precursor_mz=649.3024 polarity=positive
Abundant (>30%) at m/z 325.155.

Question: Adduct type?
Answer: [2M+H]+
Question: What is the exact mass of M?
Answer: 324.1474
Question: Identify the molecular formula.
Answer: C19H20N2O3
Question: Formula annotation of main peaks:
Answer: 325.155 C19H21N2O3+
Question: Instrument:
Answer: Bruker timsTOF Pro 2
Question: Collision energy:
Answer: 20 eV
Question: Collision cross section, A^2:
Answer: 250.1
